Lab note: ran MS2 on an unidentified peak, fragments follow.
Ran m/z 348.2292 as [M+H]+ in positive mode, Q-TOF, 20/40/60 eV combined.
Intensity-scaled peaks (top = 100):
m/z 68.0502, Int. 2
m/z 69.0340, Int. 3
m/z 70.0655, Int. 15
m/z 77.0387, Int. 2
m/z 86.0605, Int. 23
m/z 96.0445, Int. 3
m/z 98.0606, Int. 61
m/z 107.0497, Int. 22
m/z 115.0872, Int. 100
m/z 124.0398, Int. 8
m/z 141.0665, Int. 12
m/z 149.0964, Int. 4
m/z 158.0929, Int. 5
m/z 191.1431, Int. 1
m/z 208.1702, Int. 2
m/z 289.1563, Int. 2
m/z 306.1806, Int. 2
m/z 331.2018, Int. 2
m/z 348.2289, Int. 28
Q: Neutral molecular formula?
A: C19H29N3O3
Q: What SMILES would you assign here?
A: N(C(=O)N1CCC(C(N)=O)C1)C(C)CCc1ccc(OC(C)C)cc1
